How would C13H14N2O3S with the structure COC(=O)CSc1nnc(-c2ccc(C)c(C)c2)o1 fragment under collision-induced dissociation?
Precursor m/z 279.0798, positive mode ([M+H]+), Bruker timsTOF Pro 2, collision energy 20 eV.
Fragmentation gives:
Abundant [over 30%]: 173.072	279.080 | Less abundant [5 to 30%]: 131.073	131.086	132.081	133.065	163.046	187.087	236.075 | Low abundance [up to 5%]: 105.070	145.076	162.092	176.053	194.064
Collision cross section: 162.5
